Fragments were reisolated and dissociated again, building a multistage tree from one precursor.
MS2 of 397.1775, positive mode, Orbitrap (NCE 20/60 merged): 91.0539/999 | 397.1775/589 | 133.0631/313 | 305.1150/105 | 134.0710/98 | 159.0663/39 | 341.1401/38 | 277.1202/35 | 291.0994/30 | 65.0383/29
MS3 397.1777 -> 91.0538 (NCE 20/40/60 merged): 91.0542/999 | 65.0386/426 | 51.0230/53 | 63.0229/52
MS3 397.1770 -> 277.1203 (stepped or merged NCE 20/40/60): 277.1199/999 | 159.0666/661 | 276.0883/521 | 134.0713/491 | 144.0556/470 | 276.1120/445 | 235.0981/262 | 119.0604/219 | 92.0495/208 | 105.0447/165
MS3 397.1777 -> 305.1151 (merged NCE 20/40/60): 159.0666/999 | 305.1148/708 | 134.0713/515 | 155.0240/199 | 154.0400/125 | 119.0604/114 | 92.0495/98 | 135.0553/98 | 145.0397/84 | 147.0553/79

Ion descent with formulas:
C23H21N6O+ -(C16H14N6O)-> C7H7+
C23H21N6O+ -(C8H8O)-> C15H13N6+
C23H21N6O+ -(C7H8)-> C16H13N6O+
- Ionized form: [M+H]+
- Proposed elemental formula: C23H20N6O
- Structural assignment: COc1cccc2c(NCc3ccccc3)nc(-n3c(N)nc4ccccc43)nc12
